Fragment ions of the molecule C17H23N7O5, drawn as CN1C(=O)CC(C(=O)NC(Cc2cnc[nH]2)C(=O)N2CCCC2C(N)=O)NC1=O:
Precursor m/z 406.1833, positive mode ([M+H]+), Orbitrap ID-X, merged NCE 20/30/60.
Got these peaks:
58.029 35 C2H4NO+
70.065 481 C4H8N+
83.060 90 C4H7N2+
93.045 52 C5H5N2+
110.071 999 C5H8N3+
115.086 597 C5H11N2O+
127.050 35 C5H7N2O2+
136.051 45 C6H6N3O+
162.066 26 C8H8N3O+
190.061 77 C9H8N3O2+
233.067 46 C10H9N4O3+
264.109 525 C11H14N5O3+
292.104 378 C12H14N5O4+
406.183 185 C17H24N7O5+
